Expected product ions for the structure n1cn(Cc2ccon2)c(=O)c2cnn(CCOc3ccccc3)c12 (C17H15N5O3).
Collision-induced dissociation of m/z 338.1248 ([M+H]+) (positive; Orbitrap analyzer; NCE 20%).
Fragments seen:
121.0646 / 6 C8H9O+
218.0674 / 8 C9H8N5O2+
244.0829 / 56 C11H10N5O2+
338.1246 / 100 C17H16N5O3+
